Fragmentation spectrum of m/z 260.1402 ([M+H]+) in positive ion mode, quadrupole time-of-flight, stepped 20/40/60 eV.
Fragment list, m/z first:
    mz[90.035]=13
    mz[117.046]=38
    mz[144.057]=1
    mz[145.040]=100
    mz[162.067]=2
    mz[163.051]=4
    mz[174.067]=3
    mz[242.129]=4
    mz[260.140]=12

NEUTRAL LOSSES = H2O (water) to 242.129
FORMULA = C14H17N3O2
SMILES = C1(C(O)CNC(=O)c2cc3cccnc3[nH]2)CCC1
NAME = N-(2-cyclobutyl-2-hydroxyethyl)-1H-pyrrolo[2,3-b]pyridine-2-carboxamide
